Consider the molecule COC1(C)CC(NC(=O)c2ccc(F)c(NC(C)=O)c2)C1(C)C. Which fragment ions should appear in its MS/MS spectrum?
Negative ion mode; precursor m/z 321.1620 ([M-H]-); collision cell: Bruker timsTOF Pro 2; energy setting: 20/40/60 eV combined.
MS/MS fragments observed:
Mass,Height,annotation
131.038,11,C8H5NO-
132.046,22,
186.044,3,C10H6N2O2-
201.067,19,C11H9N2O2-
229.099,22,
269.130,7,C16H17N2O2-
301.156,100,C17H21N2O3-
321.162,6,C17H22FN2O3-
